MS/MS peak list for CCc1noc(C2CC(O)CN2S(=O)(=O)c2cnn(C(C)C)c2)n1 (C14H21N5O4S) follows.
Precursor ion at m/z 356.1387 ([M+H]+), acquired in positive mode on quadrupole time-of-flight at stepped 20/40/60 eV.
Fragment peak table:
Ion m/z	RA	label
68.0497	2	C4H6N+
83.0242	7	C3H3N2O+
130.9916	88	C3H3N2O2S+
132.9876	4
173.0385	75
175.0343	4
258.0910	100	C10H16N3O3S+
260.0883	5
356.1386	7	C14H22N5O4S+
